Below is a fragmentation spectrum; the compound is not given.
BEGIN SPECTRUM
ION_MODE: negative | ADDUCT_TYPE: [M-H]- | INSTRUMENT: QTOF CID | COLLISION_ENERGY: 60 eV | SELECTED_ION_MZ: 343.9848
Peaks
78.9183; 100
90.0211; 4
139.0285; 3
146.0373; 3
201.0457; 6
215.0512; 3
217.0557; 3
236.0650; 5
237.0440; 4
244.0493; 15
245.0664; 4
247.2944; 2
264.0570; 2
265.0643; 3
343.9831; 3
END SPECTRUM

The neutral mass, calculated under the [M-H]- assumption, is 343.9848 + 1.0073 = 344.9921 Da.
Allowing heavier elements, C15H9BrFN3O fits at +2.2 ppm (RDBE 12).
Fragments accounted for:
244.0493 C15H6N3O-, loss of BrFH2
78.9183 Br-, loss of C15H8FN3O; bromide
Fragment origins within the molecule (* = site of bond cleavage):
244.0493 *c1ccc(C=Cc2nc3cnccc3c(=O)[nH]2)cc1*
Answer: 2-[2-(4-bromo-3-fluorophenyl)ethenyl]-3H,4H-pyrido[3,4-d]pyrimidin-4-one; C15H9BrFN3O; O=c1[nH]c(C=Cc2ccc(Br)c(F)c2)nc2cnccc12
